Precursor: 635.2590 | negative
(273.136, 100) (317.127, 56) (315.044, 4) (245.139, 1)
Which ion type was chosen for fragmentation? [2M-H]-. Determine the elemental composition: C15H18N4O4. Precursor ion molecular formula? C30H35N8O8-. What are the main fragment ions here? 273.136 C14H17N4O2-. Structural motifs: carboxylic acid; amide; pyridine; morpholine; pyrazole. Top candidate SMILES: Cc1cc(C(=O)N2CCOCC2CC(=O)O)c2cnn(C)c2n1. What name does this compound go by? 2-(4-{1,6-dimethyl-1H-pyrazolo[3,4-b]pyridine-4-carbonyl}morpholin-3-yl)acetic acid. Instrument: Bruker timsTOF Pro 2. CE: 40 eV. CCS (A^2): 238.7.
